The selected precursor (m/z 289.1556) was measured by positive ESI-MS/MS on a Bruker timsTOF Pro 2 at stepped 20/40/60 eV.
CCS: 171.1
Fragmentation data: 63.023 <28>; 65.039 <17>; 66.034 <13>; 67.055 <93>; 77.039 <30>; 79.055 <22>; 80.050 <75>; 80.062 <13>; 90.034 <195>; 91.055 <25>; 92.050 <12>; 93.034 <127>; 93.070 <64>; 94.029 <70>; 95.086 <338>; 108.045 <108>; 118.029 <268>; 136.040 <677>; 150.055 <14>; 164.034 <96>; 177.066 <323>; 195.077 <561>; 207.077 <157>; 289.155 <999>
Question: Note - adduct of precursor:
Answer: [M+H]+
Question: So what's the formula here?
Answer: C16H20N2O3
Question: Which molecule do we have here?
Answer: 6-{[(cyclohex-3-en-1-yl)methyl](methyl)carbamoyl}-2-methylpyridine-3-carboxylic acid
Question: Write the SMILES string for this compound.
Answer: N(C)(CC1CC=CCC1)C(=O)c1ccc(C(=O)O)c(C)n1
